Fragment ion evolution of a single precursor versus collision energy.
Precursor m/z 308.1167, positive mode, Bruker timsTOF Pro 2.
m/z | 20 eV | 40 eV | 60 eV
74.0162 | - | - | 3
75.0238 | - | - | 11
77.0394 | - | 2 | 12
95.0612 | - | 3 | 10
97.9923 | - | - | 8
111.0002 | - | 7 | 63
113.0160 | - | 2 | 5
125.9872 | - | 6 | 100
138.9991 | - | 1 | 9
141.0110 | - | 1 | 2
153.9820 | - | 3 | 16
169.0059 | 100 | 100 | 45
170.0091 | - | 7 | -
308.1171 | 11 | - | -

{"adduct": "[M+H]+", "fragments": "169.0059 C8H6ClO2+, 111.0002 C6H4Cl+, 95.0612 C5H7N2+, 77.0394 C6H5+, 75.0238 C6H3+", "formula": "C15H18ClN3O2", "smiles": "COc1cc(Cl)ccc1C(=O)NCCCc1cnn(C)c1"}
